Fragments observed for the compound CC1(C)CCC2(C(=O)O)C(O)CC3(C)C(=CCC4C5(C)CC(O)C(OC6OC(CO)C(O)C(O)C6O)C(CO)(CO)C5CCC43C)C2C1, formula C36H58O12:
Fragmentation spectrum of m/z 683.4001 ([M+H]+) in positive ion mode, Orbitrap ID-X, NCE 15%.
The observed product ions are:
187.148 | 3.0% C14H19+; 203.143 | 4.9% C14H19O+; 421.312 | 3.0% C29H41O2+; 423.327 | 3.1% C29H43O2+; 449.305 | 4.0% C30H41O3+; 455.316 | 22.3% C29H43O4+; 467.315 | 10.8% C30H43O4+; 485.326 | 100.0% C30H45O5+; 503.336 | 83.5% C30H47O6+; 521.347 | 43.4% C30H49O7+; 683.401 | 2.3% C36H59O12+
